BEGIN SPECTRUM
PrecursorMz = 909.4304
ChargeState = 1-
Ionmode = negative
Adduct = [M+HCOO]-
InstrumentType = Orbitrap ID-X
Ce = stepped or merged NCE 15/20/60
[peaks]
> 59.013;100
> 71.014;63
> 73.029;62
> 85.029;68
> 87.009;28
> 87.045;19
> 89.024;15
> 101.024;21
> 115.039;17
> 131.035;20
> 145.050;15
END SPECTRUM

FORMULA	C41H68O19
SMILES	C=CC(C)(O)CCC=C(C)CCC=C(C)COC1OC(C)C(OC2OC(C)C(OC3OC(C)C(OC4OC(C)C(OC(C)=O)C(O)C4O)C(O)C3O)C(O)C2O)C(O)C1O
